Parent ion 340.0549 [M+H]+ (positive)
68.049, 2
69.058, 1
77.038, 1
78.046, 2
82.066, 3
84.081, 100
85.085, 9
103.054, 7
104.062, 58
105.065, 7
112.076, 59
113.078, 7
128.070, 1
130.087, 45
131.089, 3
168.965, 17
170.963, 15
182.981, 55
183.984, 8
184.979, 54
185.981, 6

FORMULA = C15H18BrNO3
FRAGMENTS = 182.981 C8H8Br+; 168.965 C7H6Br+; 130.087 C6H12NO2+; 112.076 C6H10NO+; 104.062 C8H8+; 103.054 C8H7+; 84.081 C5H10N+
SMILES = C(Cc1ccccc1Br)C(=O)N1CCC(C)(C(=O)O)C1
INSTRUMENT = Bruker timsTOF Pro 2
COLLISION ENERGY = 40 eV
CCS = 165.8
